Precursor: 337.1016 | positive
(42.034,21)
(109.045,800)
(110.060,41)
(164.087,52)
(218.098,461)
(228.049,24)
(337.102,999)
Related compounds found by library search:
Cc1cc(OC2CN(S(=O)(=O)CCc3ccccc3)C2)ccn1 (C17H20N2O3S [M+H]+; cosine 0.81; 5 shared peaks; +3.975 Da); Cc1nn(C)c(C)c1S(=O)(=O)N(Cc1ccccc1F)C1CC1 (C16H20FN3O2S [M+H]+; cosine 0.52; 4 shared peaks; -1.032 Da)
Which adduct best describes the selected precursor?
[M+H]+
Which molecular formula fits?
C16H17FN2O3S
Formula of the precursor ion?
C16H18FN2O3S+
Annotate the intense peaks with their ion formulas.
110.060 C6H8NO+; 109.045 C7H6F+
Index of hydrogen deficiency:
9
Can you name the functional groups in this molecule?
sulfonamide; benzene ring; pyridine; aryl fluoride
Assigned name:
4-({1-[(4-fluorophenyl)methanesulfonyl]azetidin-3-yl}oxy)-2-methylpyridine
Suggested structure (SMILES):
Cc1cc(OC2CN(S(=O)(=O)Cc3ccc(F)cc3)C2)ccn1
Instrument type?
Orbitrap ID-X
Which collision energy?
20% (normalized)
